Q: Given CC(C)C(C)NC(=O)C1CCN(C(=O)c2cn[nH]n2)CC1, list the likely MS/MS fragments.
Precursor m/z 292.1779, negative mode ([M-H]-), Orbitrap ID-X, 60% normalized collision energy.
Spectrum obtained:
Ion m/z = 41.9979 65.9979 68.0247 195.1490 197.1648
height = 100 13 37 20 25
label = [CNO-] - - [C9H17N5-] -
